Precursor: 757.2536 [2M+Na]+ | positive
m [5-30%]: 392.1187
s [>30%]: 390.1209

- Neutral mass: 367.1314
- Give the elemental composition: C15H21N5O4S
- Instrument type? Bruker timsTOF Pro 2
- Collision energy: 40 eV
- CCS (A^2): 257.8
